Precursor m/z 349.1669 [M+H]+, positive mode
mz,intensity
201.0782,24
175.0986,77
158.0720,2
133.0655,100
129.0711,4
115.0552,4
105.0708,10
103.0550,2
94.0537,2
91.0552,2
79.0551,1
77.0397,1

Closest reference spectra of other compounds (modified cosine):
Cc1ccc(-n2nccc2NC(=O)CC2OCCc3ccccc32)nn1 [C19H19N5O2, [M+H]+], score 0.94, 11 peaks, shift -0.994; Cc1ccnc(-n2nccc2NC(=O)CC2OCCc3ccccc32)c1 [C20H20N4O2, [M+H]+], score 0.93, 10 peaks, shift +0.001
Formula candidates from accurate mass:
C13H26F2O8 (+0.1 ppm), C20H20N4O2 (+2.9 ppm), C16H28O6S (-3.0 ppm), C14H25ClN4O4 (+9.2 ppm); 60 CHNOPSFCl formulas within 10 ppm
Based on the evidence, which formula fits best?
C20H20N4O2
Peak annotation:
201.0782 C10H9N4O+; 175.0986 C9H11N4+; 133.0655 C9H9O+; 129.0711 C10H9+; 115.0552 C9H7+; 105.0708 C8H9+
Putative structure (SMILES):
c1c(C)nn(-c2ccccn2)c1NC(=O)CC1OCCc2ccccc21
Name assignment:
2-(3,4-dihydro-1H-2-benzopyran-1-yl)-N-[3-methyl-1-(pyridin-2-yl)-1H-pyrazol-5-yl]acetamide
MS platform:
Bruker timsTOF Pro 2
CE:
40 eV
Collision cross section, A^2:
178.2
